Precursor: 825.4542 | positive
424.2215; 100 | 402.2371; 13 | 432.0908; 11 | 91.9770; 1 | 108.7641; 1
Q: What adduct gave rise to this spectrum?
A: [2M+Na]+
Q: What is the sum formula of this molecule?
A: C22H31N3O4
Q: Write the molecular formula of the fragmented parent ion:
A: C44H62N6NaO8+
Q: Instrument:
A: Bruker timsTOF Pro 2
Q: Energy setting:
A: 40 eV
Q: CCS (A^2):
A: 280.7
